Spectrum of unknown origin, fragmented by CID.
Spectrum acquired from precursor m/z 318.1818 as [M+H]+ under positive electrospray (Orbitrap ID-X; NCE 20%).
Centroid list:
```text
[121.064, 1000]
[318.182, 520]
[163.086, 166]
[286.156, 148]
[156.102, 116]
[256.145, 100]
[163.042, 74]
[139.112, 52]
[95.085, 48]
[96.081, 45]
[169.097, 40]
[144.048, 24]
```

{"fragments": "286.156 C16H20N3O2+, 256.145 C15H18N3O+, 163.086 C9H11N2O+, 121.064 C8H9O+, 95.085 C7H11+", "formula": "C17H23N3O3", "smiles": "COCC1(c2nc(Cc3ccc(OC)cc3)no2)CCNCC1"}
